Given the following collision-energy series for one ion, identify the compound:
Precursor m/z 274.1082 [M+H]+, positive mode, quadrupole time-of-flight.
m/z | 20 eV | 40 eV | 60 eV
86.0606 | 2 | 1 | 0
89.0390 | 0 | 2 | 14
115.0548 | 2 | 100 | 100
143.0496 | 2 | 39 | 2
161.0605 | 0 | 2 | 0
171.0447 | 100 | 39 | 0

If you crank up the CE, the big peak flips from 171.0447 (C11H7O2+) to 115.0548 (C9H7+).
Q: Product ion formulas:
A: 171.0447 C11H7O2+, 143.0496 C10H7O+, 115.0548 C9H7+, 89.0390 C7H5+
Q: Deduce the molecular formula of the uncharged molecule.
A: C15H15NO4
Q: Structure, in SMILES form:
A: c1cc(-c2cccc(C(=O)NCCCC(=O)O)c2)co1
